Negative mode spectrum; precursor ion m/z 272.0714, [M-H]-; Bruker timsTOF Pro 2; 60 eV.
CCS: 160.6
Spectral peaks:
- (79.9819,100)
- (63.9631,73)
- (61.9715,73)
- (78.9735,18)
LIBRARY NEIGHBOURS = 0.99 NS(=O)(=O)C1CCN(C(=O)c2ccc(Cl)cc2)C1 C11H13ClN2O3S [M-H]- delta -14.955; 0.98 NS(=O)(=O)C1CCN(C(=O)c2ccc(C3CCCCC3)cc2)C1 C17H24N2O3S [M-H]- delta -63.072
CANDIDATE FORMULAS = C18H11NO2 (-1.1 ppm), C10H15N3O4S (+1.3 ppm), C12H17Cl2N3 (-4.7 ppm); 36 CHNOPSFCl formulas within 10 ppm
FORMULA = C10H15N3O4S
FRAGMENTS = 79.9819 H2NO2S-, 78.9735 HNO2S-, 63.9631 O2S-, 61.9715 NOS-
SMILES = COc1ncccc1C(=O)NCC(C)S(N)(=O)=O
